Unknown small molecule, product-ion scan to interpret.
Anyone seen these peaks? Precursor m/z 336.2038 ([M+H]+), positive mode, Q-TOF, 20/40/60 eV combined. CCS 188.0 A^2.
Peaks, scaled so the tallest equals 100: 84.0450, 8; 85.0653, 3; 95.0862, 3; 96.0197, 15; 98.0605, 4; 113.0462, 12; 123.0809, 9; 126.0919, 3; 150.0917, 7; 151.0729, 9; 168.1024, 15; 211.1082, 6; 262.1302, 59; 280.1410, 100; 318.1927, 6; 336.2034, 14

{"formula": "C16H25N5O3", "smiles": "CC(C)(C)n1cnc(C(=O)NC2CCC(=O)NC2C2CCCO2)n1"}
